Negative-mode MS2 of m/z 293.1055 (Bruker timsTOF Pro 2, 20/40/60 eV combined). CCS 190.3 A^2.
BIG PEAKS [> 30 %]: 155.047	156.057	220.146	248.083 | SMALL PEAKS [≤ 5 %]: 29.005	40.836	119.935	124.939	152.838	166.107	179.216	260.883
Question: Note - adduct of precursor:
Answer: [M-H]-
Question: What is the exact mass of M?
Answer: 294.1117
Question: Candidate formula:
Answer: C16H14N4O2
Question: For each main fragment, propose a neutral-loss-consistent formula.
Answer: 156.057 C9H6N3-, 155.047 C9H5N3-
Question: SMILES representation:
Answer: Cc1noc(C)c1Cc1nc(-c2ccc3cc[nH]c3c2)no1
Question: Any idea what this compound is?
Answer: 6-{5-[(3,5-dimethyl-1,2-oxazol-4-yl)methyl]-1,2,4-oxadiazol-3-yl}-1H-indole
